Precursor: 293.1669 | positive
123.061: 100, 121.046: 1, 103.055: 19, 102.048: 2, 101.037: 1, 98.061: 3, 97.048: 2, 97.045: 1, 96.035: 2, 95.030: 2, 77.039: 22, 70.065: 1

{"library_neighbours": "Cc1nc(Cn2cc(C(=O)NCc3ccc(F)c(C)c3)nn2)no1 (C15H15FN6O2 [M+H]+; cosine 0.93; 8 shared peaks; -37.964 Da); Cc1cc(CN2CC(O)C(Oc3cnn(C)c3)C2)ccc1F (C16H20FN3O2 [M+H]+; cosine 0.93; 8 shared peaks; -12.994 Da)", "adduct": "[M+H]+", "candidate_formulas": "C15H26ClFO2 (-3.1 ppm), C16H21FN2O2 (+3.1 ppm), C11H24N4O3S (+9.3 ppm); 15 CHNOPSFCl formulas within 10 ppm", "formula": "C16H21FN2O2", "precursor_ion": "C16H22FN2O2+", "fragments": "123.061 C8H8F+; 103.055 C8H7+; 98.061 C5H8NO+; 77.039 C6H5+", "smiles": "CCC(NC(=O)C1CCCC(=O)N1)c1ccc(C)c(F)c1", "instrument": "Bruker timsTOF Pro 2", "collision_energy": "60 eV", "ccs": "178.9"}
